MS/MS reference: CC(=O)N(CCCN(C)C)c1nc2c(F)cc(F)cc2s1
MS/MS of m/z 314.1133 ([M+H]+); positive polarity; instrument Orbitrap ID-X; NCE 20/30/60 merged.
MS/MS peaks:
LARGE, > 30 %:
199.0136, 227.0449, 269.0555, 314.1133
MEDIUM, 5–30 %:
58.0650, 272.1029
SMALL, ≤ 5 %:
86.0963, 172.0028
